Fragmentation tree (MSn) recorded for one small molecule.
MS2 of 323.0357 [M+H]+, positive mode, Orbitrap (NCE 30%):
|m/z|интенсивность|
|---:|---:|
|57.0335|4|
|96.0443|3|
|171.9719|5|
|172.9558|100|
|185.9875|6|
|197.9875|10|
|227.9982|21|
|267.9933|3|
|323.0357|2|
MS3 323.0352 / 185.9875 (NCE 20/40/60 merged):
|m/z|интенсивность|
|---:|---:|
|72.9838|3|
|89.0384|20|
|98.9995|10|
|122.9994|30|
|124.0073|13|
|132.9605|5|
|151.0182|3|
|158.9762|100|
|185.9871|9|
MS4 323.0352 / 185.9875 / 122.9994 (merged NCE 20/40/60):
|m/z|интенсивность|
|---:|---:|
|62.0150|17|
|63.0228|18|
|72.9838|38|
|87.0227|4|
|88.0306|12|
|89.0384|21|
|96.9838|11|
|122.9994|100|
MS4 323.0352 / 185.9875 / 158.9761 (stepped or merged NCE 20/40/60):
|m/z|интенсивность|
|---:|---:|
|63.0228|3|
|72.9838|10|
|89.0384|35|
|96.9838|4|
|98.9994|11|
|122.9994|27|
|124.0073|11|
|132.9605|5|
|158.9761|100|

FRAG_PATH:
C15H13Cl2N2O2+, minus C7H7NO2 gives C8H6Cl2N+, minus CH2ClN gives C7H4Cl+
C15H13Cl2N2O2+, minus C7H7NO2 gives C8H6Cl2N+, minus CHN gives C7H5Cl2+
Empirical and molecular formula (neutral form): C15H12Cl2N2O2. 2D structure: O=C(c1ccc(Cl)cc1Cl)N1CC(Oc2ccncc2)C1.
